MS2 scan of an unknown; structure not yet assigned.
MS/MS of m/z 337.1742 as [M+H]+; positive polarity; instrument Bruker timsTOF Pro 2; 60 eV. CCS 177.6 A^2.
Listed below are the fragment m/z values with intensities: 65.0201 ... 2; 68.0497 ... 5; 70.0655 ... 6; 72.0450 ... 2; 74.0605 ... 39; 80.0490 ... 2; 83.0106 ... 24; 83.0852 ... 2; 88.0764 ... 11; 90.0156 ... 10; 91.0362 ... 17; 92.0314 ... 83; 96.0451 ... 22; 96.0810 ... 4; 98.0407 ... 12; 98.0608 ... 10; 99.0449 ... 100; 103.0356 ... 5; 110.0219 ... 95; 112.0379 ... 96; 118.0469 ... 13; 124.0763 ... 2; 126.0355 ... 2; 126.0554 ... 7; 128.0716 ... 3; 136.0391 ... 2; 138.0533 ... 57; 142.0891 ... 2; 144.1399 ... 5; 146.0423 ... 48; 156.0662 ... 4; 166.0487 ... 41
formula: C15H23F3N2O3
smiles: CC(C)(C)C1CN(C(=O)C2CC(=O)N(CC(F)(F)F)C2)CCO1
